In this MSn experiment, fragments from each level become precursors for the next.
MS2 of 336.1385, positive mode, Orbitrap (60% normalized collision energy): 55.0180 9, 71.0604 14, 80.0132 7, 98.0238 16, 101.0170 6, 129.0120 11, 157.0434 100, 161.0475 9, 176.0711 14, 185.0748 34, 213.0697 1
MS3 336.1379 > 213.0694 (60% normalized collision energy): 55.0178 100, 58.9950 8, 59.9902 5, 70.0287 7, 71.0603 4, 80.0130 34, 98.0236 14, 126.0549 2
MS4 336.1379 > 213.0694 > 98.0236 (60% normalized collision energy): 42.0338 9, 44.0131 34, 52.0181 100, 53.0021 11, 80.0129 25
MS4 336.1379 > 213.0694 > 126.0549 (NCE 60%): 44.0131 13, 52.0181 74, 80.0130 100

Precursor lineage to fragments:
C16H22N3O3S+ -(C7H9NO)-> C9H13N2O2S+ -(C5H9NS)-> C4H4NO2+
C16H22N3O3S+ -(C7H9NO)-> C9H13N2O2S+ -(C3H5NS)-> C6H8NO2+
ADDUCT: [M+H]+
FORMULA: C16H21N3O3S
NAME: 3-ethyl-2-(ethylimino)-N-(2-methoxyphenyl)-4-oxo-1,3-thiazinane-6-carboxamide
SMILES: CCN=C1SC(C(=O)Nc2ccccc2OC)CC(=O)N1CC
